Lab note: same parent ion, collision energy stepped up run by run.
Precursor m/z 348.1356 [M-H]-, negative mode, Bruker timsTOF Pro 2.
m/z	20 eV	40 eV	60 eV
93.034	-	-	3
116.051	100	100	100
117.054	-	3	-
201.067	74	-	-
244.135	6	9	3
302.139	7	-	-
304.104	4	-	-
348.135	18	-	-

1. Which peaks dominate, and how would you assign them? 201.067 C11H9N2O2-; 116.051 C8H6N-
2. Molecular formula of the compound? C20H19N3O3
3. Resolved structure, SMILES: COC(=O)c1cc(C(=O)Nc2c(C)cccc2C)n(-c2ccccc2)n1
